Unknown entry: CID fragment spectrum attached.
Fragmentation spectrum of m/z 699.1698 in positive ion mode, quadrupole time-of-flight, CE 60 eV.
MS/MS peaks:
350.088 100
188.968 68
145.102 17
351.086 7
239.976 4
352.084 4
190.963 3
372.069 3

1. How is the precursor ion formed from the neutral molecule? [2M+H]+
2. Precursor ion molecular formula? C34H39N2O6S4+
3. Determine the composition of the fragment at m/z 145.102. C11H13+
4. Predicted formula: C17H19NO3S2
5. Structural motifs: amide, sulfone, benzene ring, thiophene
6. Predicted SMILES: CS(=O)(=O)c1ccc(C(=O)NCCC2CCc3ccccc32)s1
7. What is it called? N-[2-(2,3-dihydro-1H-inden-1-yl)ethyl]-5-methanesulfonylthiophene-2-carboxamide
